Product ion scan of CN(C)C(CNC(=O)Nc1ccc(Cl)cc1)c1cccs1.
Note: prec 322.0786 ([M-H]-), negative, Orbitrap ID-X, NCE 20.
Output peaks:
# +++ (30-100%)
41.9980 [CNO-] / 126.0109 [C6H5ClN-]
# ++ (5-30%)
169.0167 [C7H6ClN2O-]
# + (0-5%)
322.0782 [C15H17ClN3OS-]
